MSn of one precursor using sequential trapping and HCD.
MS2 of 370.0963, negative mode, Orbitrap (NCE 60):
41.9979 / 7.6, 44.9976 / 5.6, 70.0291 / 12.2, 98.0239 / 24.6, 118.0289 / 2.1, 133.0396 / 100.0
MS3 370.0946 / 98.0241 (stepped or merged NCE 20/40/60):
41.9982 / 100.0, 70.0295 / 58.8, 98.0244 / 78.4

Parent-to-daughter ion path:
C19H17ClN3O3-, minus C15H13ClN2O gives C4H4NO2-
- Note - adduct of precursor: [M-H]-
- Formula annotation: C19H18ClN3O3
- Can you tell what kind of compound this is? Organoheterocyclic compounds / Benzisoxazoles
- Molecule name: N-(1,2-BENZOXAZOL-3-YL)-N'-[2-(4-CHLOROPHENYL)ETHYL]BUTANEDIAMIDE
- Elucidated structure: O=C(CCC(=O)Nc1noc2ccccc12)NCCc1ccc(Cl)cc1
